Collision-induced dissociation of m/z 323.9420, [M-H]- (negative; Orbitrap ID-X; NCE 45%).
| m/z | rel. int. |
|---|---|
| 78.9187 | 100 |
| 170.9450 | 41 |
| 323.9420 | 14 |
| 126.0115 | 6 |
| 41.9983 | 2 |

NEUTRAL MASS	324.9505
PRECURSOR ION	C13H8BrClNO2-
FRAGMENTS	170.9450 C6H4BrO-, 126.0115 C6H5ClN-, 78.9187 Br-
DIAGNOSTIC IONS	78.9187 = bromide, 41.9983 = cyanate
FORMULA	C13H9BrClNO2
RDBE	9
CLASS	Benzene and substituted derivatives / Anilides
GROUPS	amide, phenol, benzene ring, aryl chloride, aryl bromide
SMILES	O=C(Nc1ccc(Cl)cc1)c1cc(Br)ccc1O
NAME	5-Bromo-4'-chlorosalicylanilide
